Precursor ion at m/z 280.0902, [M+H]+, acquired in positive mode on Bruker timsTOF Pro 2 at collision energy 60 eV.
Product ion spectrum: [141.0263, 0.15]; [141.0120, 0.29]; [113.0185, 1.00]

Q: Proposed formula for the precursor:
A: C13H12F2N3O2+
Q: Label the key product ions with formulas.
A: 113.0185 C6H3F2+
Q: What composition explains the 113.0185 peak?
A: C6H3F2+
Q: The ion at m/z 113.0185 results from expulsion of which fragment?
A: C7H9N3O2
Q: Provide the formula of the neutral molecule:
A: C13H11F2N3O2
Q: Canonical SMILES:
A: O=C(NCc1nc(C2CC2)no1)c1cccc(F)c1F
